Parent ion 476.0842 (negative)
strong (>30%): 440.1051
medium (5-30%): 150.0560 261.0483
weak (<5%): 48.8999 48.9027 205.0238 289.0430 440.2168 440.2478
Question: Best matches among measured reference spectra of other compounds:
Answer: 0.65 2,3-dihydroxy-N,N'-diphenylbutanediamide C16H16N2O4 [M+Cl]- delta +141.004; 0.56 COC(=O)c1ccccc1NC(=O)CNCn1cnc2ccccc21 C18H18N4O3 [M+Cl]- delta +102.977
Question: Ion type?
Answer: [M+Cl]-
Question: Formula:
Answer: C19H18F3N3O6
Question: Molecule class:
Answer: Anilides
Question: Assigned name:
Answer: Andarine
Question: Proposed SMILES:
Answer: CC(=O)Nc1ccc(OCC(C)(O)C(=O)Nc2ccc([N+](=O)[O-])c(C(F)(F)F)c2)cc1
Question: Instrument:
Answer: Orbitrap ID-X
Question: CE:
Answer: 20% (normalized)
